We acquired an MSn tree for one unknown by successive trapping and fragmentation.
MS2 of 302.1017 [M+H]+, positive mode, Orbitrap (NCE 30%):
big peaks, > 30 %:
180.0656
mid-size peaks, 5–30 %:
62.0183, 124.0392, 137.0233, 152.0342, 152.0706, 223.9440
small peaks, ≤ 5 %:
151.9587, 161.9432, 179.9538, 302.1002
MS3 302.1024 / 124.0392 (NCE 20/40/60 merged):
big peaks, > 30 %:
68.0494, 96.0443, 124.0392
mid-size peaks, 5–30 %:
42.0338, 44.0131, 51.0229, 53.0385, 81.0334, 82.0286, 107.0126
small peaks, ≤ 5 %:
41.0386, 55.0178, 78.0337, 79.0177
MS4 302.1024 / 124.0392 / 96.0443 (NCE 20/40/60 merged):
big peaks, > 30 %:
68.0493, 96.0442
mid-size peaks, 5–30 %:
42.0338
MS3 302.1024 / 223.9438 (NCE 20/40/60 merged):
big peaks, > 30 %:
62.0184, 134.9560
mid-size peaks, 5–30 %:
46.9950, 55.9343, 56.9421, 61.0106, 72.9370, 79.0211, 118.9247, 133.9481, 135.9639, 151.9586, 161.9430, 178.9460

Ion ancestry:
C16H16NO5+, minus C10H10O3 gives C6H6NO2+, minus CO gives C5H6NO+
Question: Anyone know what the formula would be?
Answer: C16H15NO5
Question: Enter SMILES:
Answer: CCOC(=O)c1ccc(Oc2ccc3c(c2)OCO3)c(N)c1
